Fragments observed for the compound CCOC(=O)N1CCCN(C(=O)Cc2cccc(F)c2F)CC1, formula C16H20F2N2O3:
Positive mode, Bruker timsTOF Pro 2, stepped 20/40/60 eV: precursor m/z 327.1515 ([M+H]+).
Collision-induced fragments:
84.0811 | 8
99.0556 | 11
99.0922 | 9
127.0358 | 85
127.0871 | 100
173.1288 | 18
281.1101 | 46
327.1519 | 24
